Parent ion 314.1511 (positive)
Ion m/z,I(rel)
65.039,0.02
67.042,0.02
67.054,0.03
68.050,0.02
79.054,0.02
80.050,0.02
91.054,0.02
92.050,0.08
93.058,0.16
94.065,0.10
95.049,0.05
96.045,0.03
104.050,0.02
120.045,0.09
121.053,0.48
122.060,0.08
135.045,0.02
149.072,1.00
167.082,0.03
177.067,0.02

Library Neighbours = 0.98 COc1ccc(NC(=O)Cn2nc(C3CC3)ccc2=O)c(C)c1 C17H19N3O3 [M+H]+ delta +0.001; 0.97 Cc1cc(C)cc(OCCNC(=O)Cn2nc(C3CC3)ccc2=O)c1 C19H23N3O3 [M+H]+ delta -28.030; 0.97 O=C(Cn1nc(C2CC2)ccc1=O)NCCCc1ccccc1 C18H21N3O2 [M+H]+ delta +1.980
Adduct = [M+H]+
Neutral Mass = 313.1426
Formula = C17H19N3O3
Smiles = O(CC)c1ccccc1NC(=O)Cn1nc(C2CC2)ccc1=O
Instrument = Orbitrap ID-X
Collision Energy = NCE 60
